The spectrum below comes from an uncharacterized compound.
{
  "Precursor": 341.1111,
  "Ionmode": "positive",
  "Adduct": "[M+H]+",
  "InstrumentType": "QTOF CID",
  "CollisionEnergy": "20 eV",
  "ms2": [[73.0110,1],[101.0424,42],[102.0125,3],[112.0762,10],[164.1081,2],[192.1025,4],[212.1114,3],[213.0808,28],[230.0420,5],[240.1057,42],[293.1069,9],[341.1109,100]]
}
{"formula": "C14H20N4O2S2", "rdbe": "7", "smiles": "CSC1(C(=O)N2CCC(C(=O)Nc3nncs3)CC2)CCC1"}
